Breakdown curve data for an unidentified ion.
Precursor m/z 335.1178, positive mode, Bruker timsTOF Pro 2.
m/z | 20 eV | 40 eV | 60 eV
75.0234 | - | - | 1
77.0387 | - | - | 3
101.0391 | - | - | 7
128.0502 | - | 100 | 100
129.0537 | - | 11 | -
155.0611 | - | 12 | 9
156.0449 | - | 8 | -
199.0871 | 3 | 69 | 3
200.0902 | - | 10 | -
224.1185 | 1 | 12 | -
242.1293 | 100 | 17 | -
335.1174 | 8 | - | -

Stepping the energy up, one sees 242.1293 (C14H16N3O+) lose its lead to 128.0502 (C9H6N+).
1. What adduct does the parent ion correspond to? [M+H]+
2. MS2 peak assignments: 242.1293 C14H16N3O+; 224.1185 C14H14N3+; 199.0871 C12H11N2O+; 155.0611 C10H7N2+; 128.0502 C9H6N+
3. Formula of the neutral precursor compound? C15H18N4O3S
4. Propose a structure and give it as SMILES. CNS(=O)(=O)N1CCN(C(=O)c2nccc3ccccc23)CC1
